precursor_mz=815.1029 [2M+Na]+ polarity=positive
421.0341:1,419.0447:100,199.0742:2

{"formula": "C15H16N4O5S2", "smiles": "Cc1ccc(-c2n[nH]c(NS(=O)(=O)c3ccc(S(N)(=O)=O)cc3)c2C)o1", "name": "N1-[4-methyl-3-(5-methylfuran-2-yl)-1H-pyrazol-5-yl]benzene-1,4-disulfonamide", "instrument": "Bruker timsTOF Pro 2", "collision_energy": "stepped 20/40/60 eV", "ccs": "252.3"}
